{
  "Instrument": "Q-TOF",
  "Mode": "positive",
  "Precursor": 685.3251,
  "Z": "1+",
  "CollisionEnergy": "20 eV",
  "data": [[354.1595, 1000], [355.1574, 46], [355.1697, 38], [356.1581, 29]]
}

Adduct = [2M+Na]+
Formula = C21H21N3O
